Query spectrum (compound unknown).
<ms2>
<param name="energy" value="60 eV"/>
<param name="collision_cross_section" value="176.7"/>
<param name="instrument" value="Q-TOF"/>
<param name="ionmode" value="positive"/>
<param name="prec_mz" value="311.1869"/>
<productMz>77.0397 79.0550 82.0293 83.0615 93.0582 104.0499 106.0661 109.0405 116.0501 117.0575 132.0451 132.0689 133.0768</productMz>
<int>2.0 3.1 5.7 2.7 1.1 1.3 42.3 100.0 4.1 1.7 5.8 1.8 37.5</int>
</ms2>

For [M+H]+ the neutral molecule weighs 311.1869 - 1.0073 = 310.1796.
At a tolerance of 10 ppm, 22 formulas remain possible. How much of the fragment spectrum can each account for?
C18H22N4O +0.8 ppm, 100%
C15H23FN4O2 -2.8 ppm, 100%
C16H27N2O2P -4.5 ppm, 100%
C11H19FN10 +5.8 ppm, 100%
Equal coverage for C18H22N4O and C11H19FN10 in the MS/MS; the formula we report is C18H22N4O (+0.8 ppm, RDBE 10).
Can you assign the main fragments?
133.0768 C8H9N2+, loss of C10H14N2O
132.0451 C8H6NO+, loss of C10H17N3
116.0501 C8H6N+, loss of C10H17N3O
109.0405 C5H5N2O+, loss of C13H18N2
106.0661 C7H8N+, loss of C11H15N3O
What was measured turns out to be CCC(CC)n1ncc(C(=O)Nc2ccccc2CC#N)c1C, i.e. C18H22N4O.
